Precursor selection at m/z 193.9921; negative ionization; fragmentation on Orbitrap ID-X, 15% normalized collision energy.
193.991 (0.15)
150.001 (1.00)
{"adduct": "[M-H]-", "candidate_formulas": "C8H5NO3S (+1.9 ppm), C8H3ClFN3 (-3.0 ppm), C6H7F2NS2 (+3.0 ppm), C5H6FNO4S (-4.0 ppm)", "formula": "C8H5NO3S", "smiles": "c1c(C(=O)O)[nH]c(=O)c2sccc12"}
